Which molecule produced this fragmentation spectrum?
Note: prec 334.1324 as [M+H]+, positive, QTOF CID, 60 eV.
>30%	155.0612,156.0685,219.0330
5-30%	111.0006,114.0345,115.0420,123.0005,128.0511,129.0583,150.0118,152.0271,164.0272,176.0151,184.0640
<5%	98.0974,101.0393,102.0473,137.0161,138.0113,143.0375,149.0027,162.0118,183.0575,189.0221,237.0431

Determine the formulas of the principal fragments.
219.0330 C11H8ClN2O+, 156.0685 C10H8N2+, 155.0612 C10H7N2+, 111.0006 C6H4Cl+
What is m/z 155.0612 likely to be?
C10H7N2+
Which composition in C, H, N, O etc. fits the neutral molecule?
C17H20ClN3O2
Ring/double-bond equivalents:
9
Structure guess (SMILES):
Cc1cc(C(=O)N2CC(O)CCC2C)nn1-c1cccc(Cl)c1
